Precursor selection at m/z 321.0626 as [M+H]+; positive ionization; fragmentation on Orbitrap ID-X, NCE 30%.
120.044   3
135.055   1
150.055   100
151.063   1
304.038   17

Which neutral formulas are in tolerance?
C13H17FO4S2 (+0.3 ppm), C12H15F2N2O2PS (-2.1 ppm), C19H7F3N2 (-2.5 ppm), C15H13ClN2O4 (-3.3 ppm); 42 CHNOPSFCl formulas within 5 ppm
Formula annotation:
C15H13ClN2O4
Structure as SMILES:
COC(=O)c1cccnc1COc1ccc(Cl)cc1C(N)=O
